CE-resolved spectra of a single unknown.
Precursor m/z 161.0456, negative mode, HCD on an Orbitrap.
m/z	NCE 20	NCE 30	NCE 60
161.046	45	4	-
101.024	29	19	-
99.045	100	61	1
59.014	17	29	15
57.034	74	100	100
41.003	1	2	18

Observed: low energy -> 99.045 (C5H7O2-) base peak; high energy -> 57.034 (C3H5O-) base peak.
- What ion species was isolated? [M-H]-
- Fragment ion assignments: 101.024 C4H5O3-, 99.045 C5H7O2-, 59.014 C2H3O2-, 57.034 C3H5O-, 41.003 C2HO-
- Which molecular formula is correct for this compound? C6H10O5
- State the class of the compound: Lipids and lipid-like molecules > Fatty Acyls > Fatty acids and conjugates
- Inferred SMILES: CC(O)(CC(=O)O)CC(=O)O
- Assigned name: Meglutol
